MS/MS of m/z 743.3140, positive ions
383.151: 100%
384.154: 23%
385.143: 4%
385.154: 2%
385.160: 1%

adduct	[2M+Na]+
formula	C18H24N4O2S
instrument	Bruker timsTOF Pro 2
collision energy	20 eV
ccs	262.7
